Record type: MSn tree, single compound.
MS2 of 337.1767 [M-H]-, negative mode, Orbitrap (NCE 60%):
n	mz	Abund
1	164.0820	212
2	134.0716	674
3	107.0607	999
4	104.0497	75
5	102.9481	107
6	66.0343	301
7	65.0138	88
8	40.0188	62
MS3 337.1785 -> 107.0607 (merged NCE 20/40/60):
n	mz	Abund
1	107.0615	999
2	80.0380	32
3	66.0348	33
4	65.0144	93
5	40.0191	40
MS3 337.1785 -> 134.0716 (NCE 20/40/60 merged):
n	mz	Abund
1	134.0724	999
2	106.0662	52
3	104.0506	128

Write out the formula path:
C18H21N6O- -(C12H14N4O)-> C6H7N2-
C18H21N6O- -(C11H13N3O)-> C7H8N3-
1. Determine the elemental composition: C18H22N6O
2. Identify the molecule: N-(1-{5H,6H,7H-cyclopenta[c]pyridazin-3-yl}azetidin-3-yl)-3-cyclopropyl-N-methyl-1H-pyrazole-5-carboxamide
3. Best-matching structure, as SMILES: CN(C(=O)c1cc(C2CC2)[nH]n1)C1CN(c2cc3c(nn2)CCC3)C1
